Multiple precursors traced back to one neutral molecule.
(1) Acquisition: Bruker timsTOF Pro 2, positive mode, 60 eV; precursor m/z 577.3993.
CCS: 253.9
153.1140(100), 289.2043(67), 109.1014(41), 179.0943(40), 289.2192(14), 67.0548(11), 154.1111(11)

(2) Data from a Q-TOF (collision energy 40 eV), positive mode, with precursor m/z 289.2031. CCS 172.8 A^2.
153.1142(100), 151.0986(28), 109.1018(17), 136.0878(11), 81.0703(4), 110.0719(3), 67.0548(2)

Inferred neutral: 288.1960 from 577.3993 as [2M+H]+, 288.1958 from 289.2031 as [M+H]+
formula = C16H24N4O
fragments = from the [2M+H]+ precursor, 289.2043 C16H25N4O+, 179.0943 C8H11N4O+, 153.1140 C7H13N4+, 109.1014 C8H13+, 67.0548 C5H7+
smiles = O=C(C1CCC2CC2CC1)N1CCC(c2nnc[nH]2)CC1
